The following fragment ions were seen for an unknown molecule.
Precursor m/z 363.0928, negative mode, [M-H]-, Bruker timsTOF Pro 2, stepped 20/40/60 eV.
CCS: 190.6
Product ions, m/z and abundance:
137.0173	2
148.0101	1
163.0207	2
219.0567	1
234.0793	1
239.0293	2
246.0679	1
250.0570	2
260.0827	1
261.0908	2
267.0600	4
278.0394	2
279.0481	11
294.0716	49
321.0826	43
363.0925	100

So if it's [M-H]-, the molecule itself is 363.0928 + 1.0073 = 364.1001 Da.
Elemental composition C19H16N4O2S (+1.9 ppm, RDBE 14), picked from 130 formulas within 10 ppm.
Fragment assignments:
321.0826 C17H13N4OS-, loss of ketene (C2H2O)
294.0716 C16H12N3OS-, loss of C3H3NO
This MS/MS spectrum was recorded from CC(=O)Nc1nc2ccc(NC(=O)c3cn(C)c4ccccc34)cc2s1, which has the formula C19H16N4O2S.
